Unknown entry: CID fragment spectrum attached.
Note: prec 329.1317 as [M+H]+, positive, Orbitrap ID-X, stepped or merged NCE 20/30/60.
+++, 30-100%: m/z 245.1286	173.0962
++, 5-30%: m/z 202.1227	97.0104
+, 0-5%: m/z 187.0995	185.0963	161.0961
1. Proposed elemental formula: C18H20N2O2S
2. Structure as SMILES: Cc1cc2c(cc1C)C1CC(C)(O2)N(Cc2cccs2)C(=O)N1
